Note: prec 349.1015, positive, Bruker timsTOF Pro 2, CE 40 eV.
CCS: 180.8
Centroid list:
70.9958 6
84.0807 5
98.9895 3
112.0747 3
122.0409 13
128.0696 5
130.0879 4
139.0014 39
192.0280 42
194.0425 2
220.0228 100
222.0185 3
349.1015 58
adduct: [M+H]+
fragments: 220.0228 C11H7FNOS+, 192.0280 C10H7FNS+, 128.0696 C6H10NO2+
formula: C17H17FN2O3S
smiles: Cc1nc(-c2ccc(F)cc2)sc1C(=O)N1CCCC(C(=O)O)C1
